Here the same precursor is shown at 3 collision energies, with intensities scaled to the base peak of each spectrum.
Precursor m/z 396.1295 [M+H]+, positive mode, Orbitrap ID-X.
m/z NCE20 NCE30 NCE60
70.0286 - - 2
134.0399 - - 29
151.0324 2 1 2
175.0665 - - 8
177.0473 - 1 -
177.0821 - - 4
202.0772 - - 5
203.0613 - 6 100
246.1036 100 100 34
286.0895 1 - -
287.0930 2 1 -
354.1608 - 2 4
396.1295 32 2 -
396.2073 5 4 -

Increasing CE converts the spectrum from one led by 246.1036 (C13H13FN3O+) to one led by 203.0613 (C11H8FN2O+).
FRAGMENTS	246.1036 C13H13FN3O+; 203.0613 C11H8FN2O+
FORMULA	C20H18FN5OS
SMILES	Cn1nc(-c2ccc(F)cc2)cc1C(=O)NCCn1ccc(-c2ccsc2)n1
